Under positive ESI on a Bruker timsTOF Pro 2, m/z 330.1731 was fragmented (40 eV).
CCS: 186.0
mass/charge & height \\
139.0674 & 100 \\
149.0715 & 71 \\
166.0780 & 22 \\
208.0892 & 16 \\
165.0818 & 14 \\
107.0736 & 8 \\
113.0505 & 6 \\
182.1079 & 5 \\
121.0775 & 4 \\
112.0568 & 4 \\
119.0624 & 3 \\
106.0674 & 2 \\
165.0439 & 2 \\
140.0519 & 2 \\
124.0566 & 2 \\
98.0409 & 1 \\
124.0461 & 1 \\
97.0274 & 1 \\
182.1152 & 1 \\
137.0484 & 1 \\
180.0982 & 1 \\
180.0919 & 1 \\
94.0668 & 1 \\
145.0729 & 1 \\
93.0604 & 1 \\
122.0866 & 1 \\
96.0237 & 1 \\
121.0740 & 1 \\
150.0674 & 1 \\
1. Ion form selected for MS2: [M+H]+
2. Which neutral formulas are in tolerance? C11H28ClN5O2S (+1.8 ppm), C17H20FN5O (+1.9 ppm), C16H24FNO5 (+6.0 ppm), C12H26F2N3O3P (-6.6 ppm); 34 CHNOPSFCl formulas within 10 ppm
3. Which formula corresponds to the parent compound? C17H20FN5O
4. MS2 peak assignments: 208.0892 C10H11FN3O+; 166.0780 C8H9FN3+; 165.0818 C9H10FN2+; 149.0715 C8H9N2O+; 139.0674 C7H8FN2+
5. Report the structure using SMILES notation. Cc1cnccc1CNC(=O)N1CCN(c2ncccc2F)CC1
